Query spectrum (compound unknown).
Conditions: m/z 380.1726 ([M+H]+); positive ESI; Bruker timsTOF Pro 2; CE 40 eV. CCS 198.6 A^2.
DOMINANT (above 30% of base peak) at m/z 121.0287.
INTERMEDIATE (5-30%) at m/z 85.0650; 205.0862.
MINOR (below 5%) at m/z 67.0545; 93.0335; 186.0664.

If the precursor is [M+H]+, then M = 380.1726 - 1.0073 = 379.1653 Da.
10 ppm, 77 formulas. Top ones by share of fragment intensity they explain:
C17H22FN5O4 -0.7 ppm, 100%
C18H26N3O4P -2.0 ppm, 100%
C20H21N5O3 +2.3 ppm, 100%
C19H26ClN3O3 -2.5 ppm, 100%
C15H22ClN9O +4.6 ppm, 100%
Candidate C20H21N5O3 preferred (+2.3 ppm, RDBE 13); candidates such as C17H22FN5O4 achieve the same coverage only with more heteroatom kinds.
Main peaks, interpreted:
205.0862 C12H13O3+, loss of C8H9N5
121.0287 C7H5O2+, loss of C13H17N5O
93.0335 C6H5O+, loss of C14H17N5O2
85.0650 C5H9O+, loss of C15H13N5O2
67.0545 C5H7+, loss of C15H15N5O3
Identified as Cc1ccc(-n2nccc2NC(=O)c2ccc(OCC3CCCO3)cc2)nn1 (molecular formula C20H21N5O3).
